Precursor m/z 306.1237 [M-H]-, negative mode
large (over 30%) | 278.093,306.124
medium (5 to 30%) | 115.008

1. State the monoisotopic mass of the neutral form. 307.1321
2. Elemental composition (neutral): C18H17N3O2
3. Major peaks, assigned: 278.093 C16H12N3O2-
4. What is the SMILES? c1(C(=O)Nc2ccc(-c3ccn[nH]3)cc2)ccccc1OCC
5. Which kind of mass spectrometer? Orbitrap ID-X
6. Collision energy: NCE 20%
